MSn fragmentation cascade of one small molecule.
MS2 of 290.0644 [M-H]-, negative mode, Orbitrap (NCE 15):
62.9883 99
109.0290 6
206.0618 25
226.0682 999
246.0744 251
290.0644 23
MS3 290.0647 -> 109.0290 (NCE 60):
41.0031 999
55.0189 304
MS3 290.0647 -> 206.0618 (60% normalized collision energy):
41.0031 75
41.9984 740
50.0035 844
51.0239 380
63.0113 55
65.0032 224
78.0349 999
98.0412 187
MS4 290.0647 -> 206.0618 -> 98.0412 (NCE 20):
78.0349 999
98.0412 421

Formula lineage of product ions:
C12H11F3NO4- -(C6H6F3NO2)-> C6H5O2-
C12H11F3NO4- -(CH2F2O2)-> C11H9FNO2-
Formula: C12H12F3NO4
Smiles: C1N(C(=O)c2ccc(C)o2)CCC1(C(=O)O)C(F)(F)F
